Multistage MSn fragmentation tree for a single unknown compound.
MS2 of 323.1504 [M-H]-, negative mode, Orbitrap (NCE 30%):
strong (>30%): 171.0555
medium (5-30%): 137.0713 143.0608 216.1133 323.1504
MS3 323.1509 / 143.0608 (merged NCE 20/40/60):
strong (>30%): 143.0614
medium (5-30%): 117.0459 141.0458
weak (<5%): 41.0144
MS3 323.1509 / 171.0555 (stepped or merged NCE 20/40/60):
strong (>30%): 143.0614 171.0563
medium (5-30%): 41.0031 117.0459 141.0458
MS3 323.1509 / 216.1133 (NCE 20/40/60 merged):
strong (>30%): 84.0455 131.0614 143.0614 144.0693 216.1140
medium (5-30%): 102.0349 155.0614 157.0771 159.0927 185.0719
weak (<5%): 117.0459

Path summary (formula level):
C18H19N4O2-, minus C9H12N2O2 gives C9H7N2-
C18H19N4O2-, minus C8H12N2O gives C10H7N2O-
C18H19N4O2-, minus C6H5NO gives C12H14N3O-
- Which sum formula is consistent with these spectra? C18H20N4O2
- Structure, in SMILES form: C(c1cccnc1OC)N(C)C(=O)CCc1nc2ccccc2[nH]1
- Library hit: 3-(1H-1,3-BENZODIAZOL-2-YL)-N-[(2-METHOXYPYRIDIN-3-YL)METHYL]-N-METHYLPROPANAMIDE
